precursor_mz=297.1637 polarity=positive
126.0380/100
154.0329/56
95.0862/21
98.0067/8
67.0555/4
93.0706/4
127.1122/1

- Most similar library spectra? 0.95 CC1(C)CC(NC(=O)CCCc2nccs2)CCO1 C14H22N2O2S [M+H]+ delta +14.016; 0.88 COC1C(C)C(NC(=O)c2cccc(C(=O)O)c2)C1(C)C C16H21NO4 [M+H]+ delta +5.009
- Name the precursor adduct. [M+H]+
- Suggest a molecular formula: C15H24N2O2S
- Elemental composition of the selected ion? C15H25N2O2S+
- Which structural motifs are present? amide; methoxy; thiazole
- Can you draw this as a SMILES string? N(C(=O)CCCc1nccs1)C1CC(C)(OC)C1(C)C
- Which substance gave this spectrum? N-(3-methoxy-2,2,3-trimethylcyclobutyl)-4-(1,3-thiazol-2-yl)butanamide
- Instrument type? Bruker timsTOF Pro 2
- Energy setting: 40 eV
- CCS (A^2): 175.4
